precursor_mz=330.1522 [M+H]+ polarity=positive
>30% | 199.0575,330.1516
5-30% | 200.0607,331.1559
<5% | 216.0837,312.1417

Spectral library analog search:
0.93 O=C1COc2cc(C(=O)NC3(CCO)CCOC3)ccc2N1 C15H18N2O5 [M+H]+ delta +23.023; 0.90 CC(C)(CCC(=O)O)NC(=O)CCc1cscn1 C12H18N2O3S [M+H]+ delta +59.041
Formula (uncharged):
C16H21F2NO4
Output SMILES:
Cc1cc(C(=O)NCC2CCC(CO)O2)cc(C)c1OC(F)F
Which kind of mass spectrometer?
Bruker timsTOF Pro 2
Energy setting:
20 eV
Collision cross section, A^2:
249.2
